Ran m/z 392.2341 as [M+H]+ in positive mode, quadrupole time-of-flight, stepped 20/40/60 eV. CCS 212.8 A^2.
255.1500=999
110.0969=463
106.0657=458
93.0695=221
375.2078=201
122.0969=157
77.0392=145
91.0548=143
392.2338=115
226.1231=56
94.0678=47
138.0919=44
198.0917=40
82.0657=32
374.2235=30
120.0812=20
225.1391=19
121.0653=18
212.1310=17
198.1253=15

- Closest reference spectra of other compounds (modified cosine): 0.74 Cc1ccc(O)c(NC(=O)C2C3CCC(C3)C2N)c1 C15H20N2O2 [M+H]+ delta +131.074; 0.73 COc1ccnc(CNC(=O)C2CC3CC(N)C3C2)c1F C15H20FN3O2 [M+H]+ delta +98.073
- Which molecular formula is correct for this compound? C24H29N3O2
- Top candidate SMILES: CCN(C(=O)Cc1ccc(NC(=O)C2(N)CC3(CCC3)C2)cc1)c1ccccc1
- Proposed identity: 2-amino-N-(4-{[ethyl(phenyl)carbamoyl]methyl}phenyl)spiro[3.3]heptane-2-carboxamide
